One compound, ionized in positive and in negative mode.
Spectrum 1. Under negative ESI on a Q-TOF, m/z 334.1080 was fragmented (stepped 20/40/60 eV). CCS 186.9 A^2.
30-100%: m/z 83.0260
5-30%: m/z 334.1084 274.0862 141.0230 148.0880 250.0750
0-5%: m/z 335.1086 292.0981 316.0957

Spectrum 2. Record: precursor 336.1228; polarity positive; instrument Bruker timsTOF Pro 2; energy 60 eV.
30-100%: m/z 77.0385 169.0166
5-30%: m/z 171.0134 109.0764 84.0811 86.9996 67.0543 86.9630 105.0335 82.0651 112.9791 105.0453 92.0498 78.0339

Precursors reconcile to 335.1153 from 334.1080 as [M-H]-; 335.1155 from 336.1228 as [M+H]+.
Formula	C15H18ClN5O2
Fragments	from the [M-H]- precursor, 274.0862 C13H13ClN5-; 250.0750 C12H13ClN3O-; 148.0880 C8H10N3-; 141.0230 C6H6ClN2-; 83.0260 C3H3N2O-
Smiles	Cc1nc(C2(NC(=O)c3[nH]nc(C4CC4)c3Cl)CCCC2)no1
Name	4-chloro-3-cyclopropyl-N-[1-(5-methyl-1,2,4-oxadiazol-3-yl)cyclopentyl]-1H-pyrazole-5-carboxamide
